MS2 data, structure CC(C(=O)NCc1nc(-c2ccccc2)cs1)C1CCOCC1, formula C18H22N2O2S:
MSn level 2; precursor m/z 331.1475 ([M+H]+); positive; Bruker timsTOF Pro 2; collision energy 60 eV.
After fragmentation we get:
high (30-100%): 83.049 [C5H7O+] / 134.019. mid (5-30%): 67.055 [C5H7+] / 69.070 [C5H9+] / 91.055 [C7H7+] / 95.086 [C7H11+] / 97.065 [C6H9O+] / 174.038 [C10H8NS+]. low (0-5%): 77.039 [C6H5+] / 79.055 [C6H7+] / 89.039 / 90.046 [C7H6+] / 93.070 [C7H9+] / 147.026.
